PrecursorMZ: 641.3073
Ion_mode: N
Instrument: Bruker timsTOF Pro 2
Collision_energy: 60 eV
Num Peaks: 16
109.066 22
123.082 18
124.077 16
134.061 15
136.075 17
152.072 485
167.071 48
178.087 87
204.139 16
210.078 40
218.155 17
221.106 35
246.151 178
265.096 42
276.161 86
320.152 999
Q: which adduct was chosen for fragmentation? [2M-H]-
Write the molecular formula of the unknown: C17H23NO5
Precursor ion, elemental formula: C34H45N2O10-
Functional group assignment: carboxylic acid, amide, furan
Write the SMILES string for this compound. CC(C)c1occc1C(=O)NC1CCOC2(C1)CC(C(=O)O)C2
